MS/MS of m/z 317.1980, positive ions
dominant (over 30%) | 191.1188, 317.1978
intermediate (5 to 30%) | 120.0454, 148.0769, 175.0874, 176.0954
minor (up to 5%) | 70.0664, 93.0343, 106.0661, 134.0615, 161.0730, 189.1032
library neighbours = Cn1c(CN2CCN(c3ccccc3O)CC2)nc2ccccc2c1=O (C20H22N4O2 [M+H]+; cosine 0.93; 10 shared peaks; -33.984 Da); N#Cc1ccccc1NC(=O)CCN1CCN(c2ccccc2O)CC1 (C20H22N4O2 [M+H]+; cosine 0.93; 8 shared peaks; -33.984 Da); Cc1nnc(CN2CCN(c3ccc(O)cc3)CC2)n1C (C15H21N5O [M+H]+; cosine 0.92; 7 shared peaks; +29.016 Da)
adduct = [M+H]+
neutral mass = 316.1899
candidate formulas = C17H24N4O2 (+2.5 ppm), C10H21FN10O (+7.4 ppm), C14H28N4O2S (-8.1 ppm); 18 CHNOPSFCl formulas within 10 ppm
formula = C17H24N4O2
fragments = 191.1188 C11H15N2O+; 176.0954 C10H12N2O+; 175.0874 C10H11N2O+; 148.0769 C9H10NO+; 120.0454 C7H6NO+; 70.0664 C4H8N+
smiles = CC(C)(C)c1nc(CN2CCN(c3ccccc3O)CC2)no1
instrument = Bruker timsTOF Pro 2
collision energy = stepped 20/40/60 eV
ccs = 183.6
